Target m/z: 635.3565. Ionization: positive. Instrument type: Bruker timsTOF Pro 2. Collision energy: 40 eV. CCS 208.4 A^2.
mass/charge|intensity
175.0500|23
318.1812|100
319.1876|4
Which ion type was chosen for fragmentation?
[2M+H]+
Molecule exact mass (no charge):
317.1739
Neutral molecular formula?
C17H23N3O3
Annotate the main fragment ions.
318.1812 C17H24N3O3+, 175.0500 C9H7N2O2+
Double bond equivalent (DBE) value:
8
SMILES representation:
CC(C)CC1COCCN1C(=O)c1ccc2c(c1)[nH]c(=O)n2C
